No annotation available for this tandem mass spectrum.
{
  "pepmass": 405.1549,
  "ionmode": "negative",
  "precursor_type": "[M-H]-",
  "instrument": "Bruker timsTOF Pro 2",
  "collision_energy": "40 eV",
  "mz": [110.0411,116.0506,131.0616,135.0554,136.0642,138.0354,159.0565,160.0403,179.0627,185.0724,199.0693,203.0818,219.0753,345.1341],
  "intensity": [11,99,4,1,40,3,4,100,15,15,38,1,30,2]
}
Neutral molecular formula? C20H21F3N4O2
Predicted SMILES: Cc1nn(CC(F)(F)F)c(C)c1C1COCCN1C(=O)c1cccc2cc[nH]c12
